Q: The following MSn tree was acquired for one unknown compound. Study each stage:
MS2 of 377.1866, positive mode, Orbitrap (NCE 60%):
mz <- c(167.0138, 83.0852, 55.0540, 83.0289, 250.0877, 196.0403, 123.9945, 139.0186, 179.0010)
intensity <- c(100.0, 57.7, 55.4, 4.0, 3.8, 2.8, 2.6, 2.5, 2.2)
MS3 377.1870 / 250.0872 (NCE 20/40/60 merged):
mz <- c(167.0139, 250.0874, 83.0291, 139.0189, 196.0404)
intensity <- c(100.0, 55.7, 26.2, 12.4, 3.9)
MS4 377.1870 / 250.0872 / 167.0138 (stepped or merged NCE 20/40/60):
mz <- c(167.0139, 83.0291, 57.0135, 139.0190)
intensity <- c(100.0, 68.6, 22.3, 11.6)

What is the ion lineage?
C20H26FN2O4+, minus C7H13NO gives C13H13FNO3+, minus C5H9N gives C8H4FO3+
Q: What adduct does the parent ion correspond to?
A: [M+H]+
Q: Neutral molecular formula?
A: C20H25FN2O4
Q: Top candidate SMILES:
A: O=C(O)c1ccc(C(=O)N2CCC(NC(=O)C3CCCCC3)CC2)c(F)c1
